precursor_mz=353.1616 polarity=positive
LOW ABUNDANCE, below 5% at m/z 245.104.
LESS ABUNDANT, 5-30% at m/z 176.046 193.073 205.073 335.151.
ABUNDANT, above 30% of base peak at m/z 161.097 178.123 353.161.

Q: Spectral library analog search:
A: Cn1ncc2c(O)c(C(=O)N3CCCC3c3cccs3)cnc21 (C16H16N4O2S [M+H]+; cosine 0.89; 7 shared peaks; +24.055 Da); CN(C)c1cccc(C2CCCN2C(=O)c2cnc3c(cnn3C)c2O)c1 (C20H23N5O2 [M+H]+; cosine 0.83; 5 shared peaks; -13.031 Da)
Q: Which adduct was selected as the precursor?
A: [M+H]+
Q: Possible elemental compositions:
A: C11H22ClFN8O2 (+1.4 ppm), C19H20N4O3 (+2.2 ppm), C18H24O7 (+6.0 ppm); 57 CHNOPSFCl formulas within 10 ppm
Q: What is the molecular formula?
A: C19H20N4O3
Q: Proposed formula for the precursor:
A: C19H21N4O3+
Q: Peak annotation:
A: 205.073 C9H9N4O2+, 178.123 C11H16NO+, 161.097 C11H13O+
Q: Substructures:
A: amide, methoxy, benzene ring, pyridine, pyrrolidine, pyrazole
Q: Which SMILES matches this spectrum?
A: COc1ccccc1C1CCCN1C(=O)c1cnc2c(cnn2C)c1O
Q: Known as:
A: 5-[2-(2-methoxyphenyl)pyrrolidine-1-carbonyl]-1-methyl-1H-pyrazolo[3,4-b]pyridin-4-ol
Q: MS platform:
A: Bruker timsTOF Pro 2
Q: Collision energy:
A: 20 eV
Q: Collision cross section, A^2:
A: 179.9
